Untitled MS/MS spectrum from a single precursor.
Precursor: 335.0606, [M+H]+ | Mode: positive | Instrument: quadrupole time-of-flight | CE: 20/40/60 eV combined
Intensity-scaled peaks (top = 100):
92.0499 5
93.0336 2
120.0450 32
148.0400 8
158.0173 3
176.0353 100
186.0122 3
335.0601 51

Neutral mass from [M+H]+: 335.0606 - 1.0073 = 334.0533 Da.
109 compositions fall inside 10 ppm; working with C16H12ClFN2O3 (+3.8 ppm; RDBE 11).
Fragment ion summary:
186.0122 C8H6ClFNO+, loss of C8H7NO2
176.0353 C9H6NO3+, loss of C7H7ClFN
158.0173 C7H6ClFN+, loss of C9H7NO3
92.0499 C6H6N+, loss of C10H7ClFNO3
Substructures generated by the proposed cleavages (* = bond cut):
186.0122 *C(=O)N(C)c1ccc(F)c(Cl)c1
176.0353 *C(=O)c1cccc2c1oc(=O)n2C
158.0173 *N(C)c1ccc(F)c(Cl)c1
The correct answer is N-(3-chloro-4-fluorophenyl)-N,3-dimethyl-2-oxo-2,3-dihydro-1,3-benzoxazole-7-carboxamide, C16H12ClFN2O3, SMILES CN(C(=O)c1cccc2c1oc(=O)n2C)c1ccc(F)c(Cl)c1.
